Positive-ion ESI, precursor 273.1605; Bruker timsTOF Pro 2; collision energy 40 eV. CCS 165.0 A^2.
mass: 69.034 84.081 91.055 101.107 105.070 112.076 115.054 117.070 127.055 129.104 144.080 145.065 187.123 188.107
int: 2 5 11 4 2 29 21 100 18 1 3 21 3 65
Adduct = [M+H-NH3]+
Diagnostic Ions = 91.055 = benzyl/tropylium
Formula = C16H23N3O2
Smiles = CC1(C)C(=O)NCCN1C(=O)CCC(N)c1ccccc1
